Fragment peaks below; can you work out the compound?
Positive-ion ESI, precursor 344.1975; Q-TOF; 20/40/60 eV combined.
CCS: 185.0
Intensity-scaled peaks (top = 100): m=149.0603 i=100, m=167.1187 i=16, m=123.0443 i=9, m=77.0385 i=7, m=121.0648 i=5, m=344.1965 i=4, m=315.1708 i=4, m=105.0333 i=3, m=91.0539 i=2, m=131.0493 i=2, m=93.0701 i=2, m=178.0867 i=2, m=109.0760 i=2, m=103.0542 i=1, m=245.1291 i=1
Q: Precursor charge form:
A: [M+H]+
Q: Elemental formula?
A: C19H25N3O3
Q: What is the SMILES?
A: CCn1cc(C2OCCC2CNCc2ccc3c(c2)OCCO3)cn1
